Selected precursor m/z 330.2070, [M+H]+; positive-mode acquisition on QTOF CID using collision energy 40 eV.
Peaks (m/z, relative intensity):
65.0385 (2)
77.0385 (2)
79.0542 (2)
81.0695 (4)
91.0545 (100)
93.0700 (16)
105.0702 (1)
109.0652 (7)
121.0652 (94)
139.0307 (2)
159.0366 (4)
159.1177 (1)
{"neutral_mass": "329.1991", "fragments": "121.0652 C8H9O+, 109.0652 C7H9O+, 93.0700 C7H9+, 91.0545 C7H7+, 81.0695 C6H9+", "diagnostic_ions": "91.0545 = benzyl/tropylium", "formula": "C20H27NO3", "name": "N-[(2-methoxyphenyl)methyl]-N-[(oxolan-2-yl)methyl]bicyclo[3.1.0]hexane-6-carboxamide", "smiles": "COc1ccccc1CN(CC1CCCO1)C(=O)C1C2CCCC21"}
